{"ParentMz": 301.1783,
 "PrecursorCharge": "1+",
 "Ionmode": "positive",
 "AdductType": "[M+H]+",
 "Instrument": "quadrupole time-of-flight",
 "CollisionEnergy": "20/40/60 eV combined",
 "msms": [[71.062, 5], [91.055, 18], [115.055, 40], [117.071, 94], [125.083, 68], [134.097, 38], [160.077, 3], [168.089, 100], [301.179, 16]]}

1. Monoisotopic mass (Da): 300.1699
2. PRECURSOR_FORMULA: C15H21N6O+
3. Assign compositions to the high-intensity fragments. 168.089 C6H10N5O+; 125.083 C5H9N4+; 117.071 C9H9+
4. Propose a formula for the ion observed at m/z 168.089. C6H10N5O+
5. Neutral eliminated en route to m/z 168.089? C9H11N
6. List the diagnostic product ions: 91.055 = benzyl/tropylium
7. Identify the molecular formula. C15H20N6O
8. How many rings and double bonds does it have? 9
9. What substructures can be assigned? aniline nitrogen; urea; benzene ring
10. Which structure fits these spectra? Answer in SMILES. CC1c2ccccc2CN1C(=O)NCc1nnc(N(C)C)[nH]1
